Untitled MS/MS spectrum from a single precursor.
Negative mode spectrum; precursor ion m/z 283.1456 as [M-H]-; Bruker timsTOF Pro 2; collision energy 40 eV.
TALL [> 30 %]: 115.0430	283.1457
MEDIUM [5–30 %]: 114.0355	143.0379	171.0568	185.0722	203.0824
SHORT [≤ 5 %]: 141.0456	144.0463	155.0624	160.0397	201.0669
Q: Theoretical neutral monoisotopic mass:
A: 284.1525
Q: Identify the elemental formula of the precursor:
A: C17H19N2O2-
Q: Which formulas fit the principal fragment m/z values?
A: 203.0824 C11H11N2O2-, 171.0568 C10H7N2O-, 115.0430 C8H5N-
Q: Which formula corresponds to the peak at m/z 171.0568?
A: C10H7N2O-
Q: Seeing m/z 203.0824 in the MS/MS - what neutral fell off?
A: C6H8
Q: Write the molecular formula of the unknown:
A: C17H20N2O2
Q: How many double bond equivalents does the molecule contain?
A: 9
Q: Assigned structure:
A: O=C(c1ccc2cc[nH]c2c1)N1CCOC2CCCCC21
Q: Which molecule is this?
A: 4-(1H-indole-6-carbonyl)-octahydro-2H-1,4-benzoxazine
